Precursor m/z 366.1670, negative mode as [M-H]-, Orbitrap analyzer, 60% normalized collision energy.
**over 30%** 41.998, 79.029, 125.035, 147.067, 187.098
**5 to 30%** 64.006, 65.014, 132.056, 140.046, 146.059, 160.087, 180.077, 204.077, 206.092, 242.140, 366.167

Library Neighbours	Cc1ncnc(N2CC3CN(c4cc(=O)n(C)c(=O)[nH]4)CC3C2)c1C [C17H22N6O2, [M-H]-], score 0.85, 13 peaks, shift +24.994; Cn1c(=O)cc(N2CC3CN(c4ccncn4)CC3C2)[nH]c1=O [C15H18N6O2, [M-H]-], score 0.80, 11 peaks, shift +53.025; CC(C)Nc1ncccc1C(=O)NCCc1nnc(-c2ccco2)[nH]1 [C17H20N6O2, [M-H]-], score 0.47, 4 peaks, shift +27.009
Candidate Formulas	C26H22FN (+1.8 ppm), C18H21N7O2 (-3.8 ppm), C10H22FN9O5 (+4.0 ppm), C11H26F4N5O2P (-4.8 ppm); 27 CHNOPSFCl formulas within 5 ppm
Formula	C18H21N7O2
Fragments	187.098 C10H11N4-; 147.067 C7H7N4-; 79.029 C4H3N2-
Smiles	Cc1cc2c(N3CC4CN(c5cc(=O)n(C)c(=O)[nH]5)CC4C3)nccn2n1
